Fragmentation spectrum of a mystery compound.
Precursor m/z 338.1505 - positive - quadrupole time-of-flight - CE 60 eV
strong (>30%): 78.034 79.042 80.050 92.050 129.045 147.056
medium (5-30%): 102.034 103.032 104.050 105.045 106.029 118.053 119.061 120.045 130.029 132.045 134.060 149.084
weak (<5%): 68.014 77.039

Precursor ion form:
[M+H]+
Mass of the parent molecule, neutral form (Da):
337.1426
Identify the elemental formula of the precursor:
C19H20N3O3+
Label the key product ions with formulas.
147.056 C8H7N2O+, 80.050 C5H6N+, 79.042 C5H5N+
Interpret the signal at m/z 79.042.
C5H5N+
Which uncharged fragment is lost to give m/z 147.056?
C11H13NO2
What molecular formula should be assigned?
C19H19N3O3
Note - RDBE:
12
Substructure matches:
amide; phenol; benzene ring; pyridine
Identity:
N-(5-tert-butyl-2-hydroxyphenyl)-5-(pyridin-3-yl)-1,2-oxazole-3-carboxamide
Translate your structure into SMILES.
CC(C)(C)c1ccc(O)c(NC(=O)c2cc(-c3cccnc3)on2)c1
